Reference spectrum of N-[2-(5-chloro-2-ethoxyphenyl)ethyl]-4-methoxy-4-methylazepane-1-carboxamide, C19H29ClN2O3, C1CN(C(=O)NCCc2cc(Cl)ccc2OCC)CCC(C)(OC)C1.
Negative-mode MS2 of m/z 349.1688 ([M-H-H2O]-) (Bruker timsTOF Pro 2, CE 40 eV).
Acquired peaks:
# mass	Height	assignment
149.096	0.022	C10H13O-
164.109	0.091	C10H14NO-
174.055	0.155	C10H8NO2-
175.063	0.239
190.087	1.000	C11H12NO2-
225.080	0.132	C11H14ClN2O-
238.135	0.094
248.108	0.046
250.124	0.055
262.121	0.032
263.131	0.236	C15H20ClN2-
266.120	0.491
266.155	0.030
280.135	0.524
281.143	0.812	C15H22ClN2O-
294.148	0.039
349.171	0.139	C19H26ClN2O2-
